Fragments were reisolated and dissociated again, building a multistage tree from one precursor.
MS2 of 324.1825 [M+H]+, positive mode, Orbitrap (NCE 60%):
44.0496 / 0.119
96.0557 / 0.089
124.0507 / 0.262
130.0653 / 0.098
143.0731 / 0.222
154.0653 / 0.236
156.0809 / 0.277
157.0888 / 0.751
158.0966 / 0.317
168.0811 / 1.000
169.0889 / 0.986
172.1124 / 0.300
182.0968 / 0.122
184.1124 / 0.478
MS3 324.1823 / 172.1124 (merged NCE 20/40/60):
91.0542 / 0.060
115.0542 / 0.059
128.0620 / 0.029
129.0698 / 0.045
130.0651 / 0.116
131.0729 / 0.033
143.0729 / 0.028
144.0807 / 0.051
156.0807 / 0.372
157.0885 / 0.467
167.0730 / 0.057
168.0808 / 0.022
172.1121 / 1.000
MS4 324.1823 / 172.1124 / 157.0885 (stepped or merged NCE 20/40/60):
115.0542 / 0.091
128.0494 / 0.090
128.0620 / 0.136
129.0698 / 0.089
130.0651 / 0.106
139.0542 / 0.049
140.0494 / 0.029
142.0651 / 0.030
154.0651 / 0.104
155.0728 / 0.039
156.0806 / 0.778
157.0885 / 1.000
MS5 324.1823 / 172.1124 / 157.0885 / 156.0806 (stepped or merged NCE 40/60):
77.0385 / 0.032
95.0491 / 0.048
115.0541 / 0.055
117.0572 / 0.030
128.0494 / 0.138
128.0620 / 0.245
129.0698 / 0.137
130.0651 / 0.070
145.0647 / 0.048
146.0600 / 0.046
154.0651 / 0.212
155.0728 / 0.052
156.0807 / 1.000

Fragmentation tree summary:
C18H22N5O+, minus C6H8N4O gives C12H14N+, minus CH3 gives C11H11N+, minus H gives C11H10N+
Formula: C18H21N5O
Smiles: CC1=Nc2ccccc2C12CCN(C(=O)Nc1cnn(C)c1)CC2
